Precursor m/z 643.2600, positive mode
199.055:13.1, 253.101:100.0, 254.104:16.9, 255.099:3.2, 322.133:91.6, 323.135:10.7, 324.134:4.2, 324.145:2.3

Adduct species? [2M+H]+
Molecular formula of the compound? C14H19N5O2S
Formula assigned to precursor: C28H39N10O4S2+
Fragment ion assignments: 322.133 C14H20N5O2S+
Which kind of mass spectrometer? Bruker timsTOF Pro 2
Energy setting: 20/40/60 eV combined
Collision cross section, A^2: 229.0
